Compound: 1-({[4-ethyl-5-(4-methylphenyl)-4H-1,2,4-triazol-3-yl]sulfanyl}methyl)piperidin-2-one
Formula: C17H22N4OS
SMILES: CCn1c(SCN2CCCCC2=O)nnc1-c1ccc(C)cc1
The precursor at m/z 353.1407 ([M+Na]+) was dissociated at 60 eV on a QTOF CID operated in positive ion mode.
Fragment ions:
mz = 79.054 84.081 103.054 117.058 118.063 118.067 119.073 125.016 130.066 132.083 144.079 153.034
RA = 11 100 17 19 14 16 31 32 53 14 13 28
ion = [C6H7+] [C5H10N+] - - [C6H9NNa+] [C5H12NS+] - - - - - -
Collision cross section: 190.4
